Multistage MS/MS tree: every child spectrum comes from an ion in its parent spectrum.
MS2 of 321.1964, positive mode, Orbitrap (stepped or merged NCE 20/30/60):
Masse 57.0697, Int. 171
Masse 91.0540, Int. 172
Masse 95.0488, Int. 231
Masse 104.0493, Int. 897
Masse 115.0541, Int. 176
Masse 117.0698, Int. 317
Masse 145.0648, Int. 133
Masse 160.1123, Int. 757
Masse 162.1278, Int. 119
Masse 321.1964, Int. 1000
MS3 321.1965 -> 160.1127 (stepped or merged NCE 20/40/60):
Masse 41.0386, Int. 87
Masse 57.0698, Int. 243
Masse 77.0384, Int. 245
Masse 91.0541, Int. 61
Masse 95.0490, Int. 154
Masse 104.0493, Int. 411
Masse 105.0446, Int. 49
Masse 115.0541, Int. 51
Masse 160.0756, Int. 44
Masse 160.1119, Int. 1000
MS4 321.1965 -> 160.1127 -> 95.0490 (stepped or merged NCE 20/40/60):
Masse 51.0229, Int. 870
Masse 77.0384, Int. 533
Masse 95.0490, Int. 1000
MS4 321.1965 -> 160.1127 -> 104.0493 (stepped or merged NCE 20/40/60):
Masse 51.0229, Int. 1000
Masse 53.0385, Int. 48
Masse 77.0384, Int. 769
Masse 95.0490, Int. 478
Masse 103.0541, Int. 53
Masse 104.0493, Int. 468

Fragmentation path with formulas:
C21H25N2O+ -(C10H11NO)-> C11H14N+ -(C4H8)-> C7H6N+
Which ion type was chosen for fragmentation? [M+H]+. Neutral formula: C21H24N2O. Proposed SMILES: CC(C)CC(=NNC(=O)C1CC1c1ccccc1)c1ccccc1.
